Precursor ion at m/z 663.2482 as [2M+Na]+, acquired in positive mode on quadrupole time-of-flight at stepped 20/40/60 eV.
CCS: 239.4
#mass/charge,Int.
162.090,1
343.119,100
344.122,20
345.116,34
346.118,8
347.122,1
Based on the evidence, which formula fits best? C17H21ClN2O2
Top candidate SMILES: CC(NC(=O)N1CC2C3CCC(O3)C2C1)c1cccc(Cl)c1
Identified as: N-[1-(3-chlorophenyl)ethyl]-10-oxa-4-azatricyclo[5.2.1.0,2,6]decane-4-carboxamide
